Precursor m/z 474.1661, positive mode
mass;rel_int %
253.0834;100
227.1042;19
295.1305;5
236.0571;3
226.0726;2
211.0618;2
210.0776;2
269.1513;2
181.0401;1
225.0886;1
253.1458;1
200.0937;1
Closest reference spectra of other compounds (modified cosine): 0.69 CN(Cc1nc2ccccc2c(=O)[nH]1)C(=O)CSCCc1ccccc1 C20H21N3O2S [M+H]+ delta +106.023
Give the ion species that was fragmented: [M+H]+
Neutral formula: C22H19F4N7O
Which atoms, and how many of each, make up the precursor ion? C22H20F4N7O+
rdbe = 15
Assigned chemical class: Azoles / Pyrazoles
What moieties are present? urea, benzene ring, pyrazole, pyrimidine, trifluoromethyl, aryl fluoride
Output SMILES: CC(C)n1nc(-c2ccc(NC(=O)Nc3cc(C(F)(F)F)ccc3F)cc2)c2c(N)ncnc21
Name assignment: AD80
Which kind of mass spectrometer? Orbitrap ID-X
Which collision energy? NCE 60
